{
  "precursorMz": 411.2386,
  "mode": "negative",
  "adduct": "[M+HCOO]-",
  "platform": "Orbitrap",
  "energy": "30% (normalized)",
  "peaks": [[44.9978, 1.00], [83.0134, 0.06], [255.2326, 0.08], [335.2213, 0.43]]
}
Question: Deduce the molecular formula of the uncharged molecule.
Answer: C21H34O5
Question: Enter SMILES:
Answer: C1CC(O)CC2CCC3C(C(O)CC4(C)C3CCC4(O)C(=O)CO)C12C
Question: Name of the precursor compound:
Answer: Allotetrahydrocortisol
